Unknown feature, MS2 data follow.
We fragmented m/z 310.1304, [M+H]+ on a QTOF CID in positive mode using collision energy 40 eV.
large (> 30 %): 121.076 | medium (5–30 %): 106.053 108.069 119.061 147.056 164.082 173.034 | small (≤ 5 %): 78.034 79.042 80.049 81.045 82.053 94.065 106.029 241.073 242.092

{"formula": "C16H15N5O2", "rdbe": "12", "smiles": "c1ccncc1-c1cc(C(=O)N2CCCC2c2ncc[nH]2)no1"}
